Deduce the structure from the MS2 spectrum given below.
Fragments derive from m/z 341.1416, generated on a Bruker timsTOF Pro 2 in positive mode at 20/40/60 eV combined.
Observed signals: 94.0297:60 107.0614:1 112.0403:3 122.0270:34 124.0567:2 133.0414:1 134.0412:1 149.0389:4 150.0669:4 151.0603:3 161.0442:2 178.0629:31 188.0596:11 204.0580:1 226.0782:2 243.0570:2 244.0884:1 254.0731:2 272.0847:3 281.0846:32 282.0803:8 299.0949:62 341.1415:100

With [M+H]+ as the ion type, we get M = 341.1416 - 1.0073 = 340.1343.
Got 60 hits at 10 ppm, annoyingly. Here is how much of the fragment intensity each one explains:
C11H17FN10S +0.2 ppm, 98%
C13H20F4N4S -0.5 ppm, 95%
C18H17FN4O2 +2.3 ppm, 100%
C11H25N4O4PS +2.7 ppm, 97%
C10H21FN6O4S +4.2 ppm, 97%
Fragment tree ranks C18H17FN4O2 first (+2.3 ppm, RDBE 12).
Fragment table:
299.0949 C15H12FN4O2+, loss of propene (C3H6)
281.0846 C15H10FN4O+, loss of C3H8O
Rough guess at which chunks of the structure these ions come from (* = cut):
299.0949 *Oc1cccc(C(=O)Nc2cnn(-c3ccccc3F)c2)n1
281.0846 *c1cccc(C(=O)Nc2cnn(-c3ccccc3F)c2)n1
Record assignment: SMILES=CC(C)Oc1cccc(C(=O)Nc2cnn(-c3ccccc3F)c2)n1; formula=C18H17FN4O2
